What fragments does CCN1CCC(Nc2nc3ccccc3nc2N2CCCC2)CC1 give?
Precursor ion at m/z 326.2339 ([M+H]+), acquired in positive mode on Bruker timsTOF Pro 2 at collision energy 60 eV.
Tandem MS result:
69.071 = 8% = C5H9+
81.046 = 11%
82.066 = 43% = C5H8N+
84.082 = 79% = C5H10N+
102.034 = 9%
110.095 = 26% = C7H12N+
112.113 = 100% = C7H14N+
117.045 = 9%
119.060 = 22%
131.062 = 22% = C8H7N2+
145.076 = 9%
146.071 = 12% = C8H8N3+
159.077 = 8% = C9H9N3+
171.066 = 11% = C9H7N4+
172.075 = 9% = C9H8N4+
173.107 = 8%
182.073 = 8% = C11H8N3+
183.066 = 11% = C10H7N4+
196.086 = 20% = C12H10N3+
